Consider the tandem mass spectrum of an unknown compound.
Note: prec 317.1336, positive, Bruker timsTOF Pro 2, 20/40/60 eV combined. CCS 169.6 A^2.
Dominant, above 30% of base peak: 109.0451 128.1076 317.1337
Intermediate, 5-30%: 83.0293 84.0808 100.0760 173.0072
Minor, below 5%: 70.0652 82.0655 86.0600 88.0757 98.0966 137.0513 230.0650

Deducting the [M+H]+ adduct from the precursor gives 317.1336 - 1.0073 = 316.1263 Da.
51 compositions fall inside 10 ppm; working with C14H21FN2O3S (+2.0 ppm; RDBE 5).
Fragment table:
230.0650 C10H13FNO2S+, loss of morpholine (C4H9NO)
173.0072 C7H6FO2S+, loss of C7H16N2O
128.1076 C7H14NO+, loss of C7H8FNO2S
109.0451 C7H6F+, loss of C7H16N2O3S; fluorobenzyl
100.0760 C5H10NO+, loss of C9H12FNO2S; methylene-morpholinium
86.0600 C4H8NO+, loss of C10H14FNO2S
84.0808 C5H10N+, loss of C9H12FNO3S
Fragment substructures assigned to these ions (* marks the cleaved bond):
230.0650 *CC(C)NS(=O)(=O)c1ccc(C)c(F)c1
173.0072 *S(=O)(=O)c1ccc(C)c(F)c1
128.1076 *C(C)CN1CCOCC1
109.0451 *c1ccc(C)c(F)c1
The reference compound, Cc1ccc(S(=O)(=O)NC(C)CN2CCOCC2)cc1F, has the formula C14H21FN2O3S.
